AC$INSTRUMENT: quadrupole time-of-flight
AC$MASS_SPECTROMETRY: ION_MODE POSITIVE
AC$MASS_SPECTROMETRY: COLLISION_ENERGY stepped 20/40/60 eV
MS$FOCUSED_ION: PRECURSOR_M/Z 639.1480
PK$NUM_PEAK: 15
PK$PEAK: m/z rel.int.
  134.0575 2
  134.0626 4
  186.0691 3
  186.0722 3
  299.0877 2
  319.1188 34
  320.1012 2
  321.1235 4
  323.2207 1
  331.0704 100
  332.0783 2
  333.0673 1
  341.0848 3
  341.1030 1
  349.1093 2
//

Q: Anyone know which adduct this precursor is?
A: [2M+Na]+
Q: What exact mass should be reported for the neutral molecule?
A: 308.0806
Q: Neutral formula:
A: C12H15F3N2O2S
Q: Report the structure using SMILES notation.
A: NS(=O)(=O)c1ccc(NC2CCCC2)c(C(F)(F)F)c1
